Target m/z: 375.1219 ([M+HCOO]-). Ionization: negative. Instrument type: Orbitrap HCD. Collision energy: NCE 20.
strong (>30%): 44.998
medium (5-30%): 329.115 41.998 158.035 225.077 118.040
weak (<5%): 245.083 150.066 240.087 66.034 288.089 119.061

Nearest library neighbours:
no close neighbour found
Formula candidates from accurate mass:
C15H15FN6O2 (-1.1 ppm), C10H15F5N6O (+2.9 ppm), C12H24F2N2O2S2 (-3.1 ppm), C17H19ClN4O (-3.2 ppm), C9H21Cl2FN8 (-4.0 ppm); 31 CHNOPSFCl formulas within 5 ppm
Formula:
C15H15FN6O2
Which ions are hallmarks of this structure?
41.998 = cyanate
SMILES:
Cc1noc(C2CC(F)CN2C(=O)Cn2nnc3ccccc32)n1
